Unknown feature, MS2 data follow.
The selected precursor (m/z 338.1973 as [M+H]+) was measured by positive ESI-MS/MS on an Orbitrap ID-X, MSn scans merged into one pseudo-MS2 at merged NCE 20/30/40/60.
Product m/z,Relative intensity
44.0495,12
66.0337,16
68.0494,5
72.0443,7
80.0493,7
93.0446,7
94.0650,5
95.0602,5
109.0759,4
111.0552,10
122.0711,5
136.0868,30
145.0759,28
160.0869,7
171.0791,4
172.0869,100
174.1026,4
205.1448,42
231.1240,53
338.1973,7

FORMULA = C19H23N5O
NAME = N-(2-methylphenyl)-5-(4-methylpyrimidin-2-yl)-octahydropyrrolo[3,4-c]pyrrole-2-carboxamide
SMILES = Cc1ccnc(N2CC3CN(C(=O)Nc4ccccc4C)CC3C2)n1
